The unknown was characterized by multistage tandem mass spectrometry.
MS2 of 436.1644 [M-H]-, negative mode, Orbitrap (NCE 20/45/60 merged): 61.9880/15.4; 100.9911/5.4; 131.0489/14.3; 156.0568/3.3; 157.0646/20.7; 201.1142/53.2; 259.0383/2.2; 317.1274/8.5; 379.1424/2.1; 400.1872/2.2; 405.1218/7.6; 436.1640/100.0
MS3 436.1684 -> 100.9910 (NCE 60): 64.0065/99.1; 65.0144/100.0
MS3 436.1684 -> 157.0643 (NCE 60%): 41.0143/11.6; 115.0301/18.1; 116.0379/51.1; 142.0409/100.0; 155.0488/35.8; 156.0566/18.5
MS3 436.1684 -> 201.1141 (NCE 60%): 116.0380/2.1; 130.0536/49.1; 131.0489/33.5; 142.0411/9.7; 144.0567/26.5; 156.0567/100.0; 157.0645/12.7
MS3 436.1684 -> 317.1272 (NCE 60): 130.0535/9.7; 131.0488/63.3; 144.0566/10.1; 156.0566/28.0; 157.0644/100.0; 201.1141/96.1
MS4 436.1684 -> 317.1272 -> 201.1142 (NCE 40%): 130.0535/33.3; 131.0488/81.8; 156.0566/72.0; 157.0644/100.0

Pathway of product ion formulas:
C22H23ClN7O- -(C11H10ClN3O)-> C11H13N4-
{"formula": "C22H24ClN7O", "smiles": "c1cc(Nc2ncc(Cl)c(Nc3ccccc3C(=O)NC)n2)ccc1N1CCNCC1"}
